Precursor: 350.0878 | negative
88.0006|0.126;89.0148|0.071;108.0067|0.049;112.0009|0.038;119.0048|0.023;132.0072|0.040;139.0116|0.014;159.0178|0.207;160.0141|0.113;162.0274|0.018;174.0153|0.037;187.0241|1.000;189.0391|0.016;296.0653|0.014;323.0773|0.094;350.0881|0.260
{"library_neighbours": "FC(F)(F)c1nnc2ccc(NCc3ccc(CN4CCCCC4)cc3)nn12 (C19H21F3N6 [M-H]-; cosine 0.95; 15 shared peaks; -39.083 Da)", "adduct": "[M-H]-", "candidate_formulas": "C15H12F3N5O2 (+2.2 ppm), C11H17F4NO7 (+2.7 ppm), C14H16F3NO6 (+6.0 ppm), C18H9N9 (-8.6 ppm), C11H23F2NO5S2 (-10.0 ppm); 96 CHNOPSFCl formulas within 10 ppm", "formula": "C15H12F3N5O2", "fragments": "187.0241 C6H2F3N4-", "groups": "ester, methoxy, benzene ring, trifluoromethyl", "smiles": "COC(=O)c1ccc(CNc2ccc3nnc(C(F)(F)F)n3n2)cc1", "name": "methyl 4-({[3-(trifluoromethyl)-[1,2,4]triazolo[4,3-b]pyridazin-6-yl]amino}methyl)benzoate", "instrument": "Bruker timsTOF Pro 2", "collision_energy": "stepped 20/40/60 eV", "ccs": "179.2"}
